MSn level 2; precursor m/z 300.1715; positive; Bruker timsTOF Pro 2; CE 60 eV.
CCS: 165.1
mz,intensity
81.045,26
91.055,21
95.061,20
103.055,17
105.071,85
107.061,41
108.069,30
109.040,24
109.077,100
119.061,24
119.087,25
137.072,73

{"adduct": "[M+H]+", "neutral_mass": "299.1634", "precursor_ion": "C17H22N3O2+", "fragments": "137.072 C7H9N2O+, 109.077 C6H9N2+, 108.069 C6H8N2+, 107.061 C6H7N2+, 105.071 C8H9+", "diagnostic_ions": "91.055 = benzyl/tropylium", "formula": "C17H21N3O2", "rdbe": "9", "groups": "amide; benzene ring; imidazole", "smiles": "Cc1ccccc1CCC(=O)NC1(c2ncc[nH]2)CCOC1"}
